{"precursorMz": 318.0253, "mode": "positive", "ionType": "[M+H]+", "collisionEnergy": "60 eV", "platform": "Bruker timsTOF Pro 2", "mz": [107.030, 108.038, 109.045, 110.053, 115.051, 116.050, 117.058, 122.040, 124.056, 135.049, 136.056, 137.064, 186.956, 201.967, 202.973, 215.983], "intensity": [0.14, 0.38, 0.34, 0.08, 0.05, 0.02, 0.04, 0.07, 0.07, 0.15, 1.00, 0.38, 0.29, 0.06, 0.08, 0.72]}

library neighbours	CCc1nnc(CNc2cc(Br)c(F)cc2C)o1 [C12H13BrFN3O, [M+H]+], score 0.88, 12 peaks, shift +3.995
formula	C11H13BrFN3O2
rdbe	6
smiles	CNC(=O)NC(=O)CNc1cc(Br)c(F)cc1C
